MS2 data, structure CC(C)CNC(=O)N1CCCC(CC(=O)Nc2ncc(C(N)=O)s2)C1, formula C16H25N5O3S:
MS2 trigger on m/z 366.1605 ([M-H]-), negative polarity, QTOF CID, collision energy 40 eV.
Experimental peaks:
# > 30 %
142.008 267.092
# 5–30 %
99.003 114.998 197.076 224.086
# ≤ 5 %
141.000 166.099
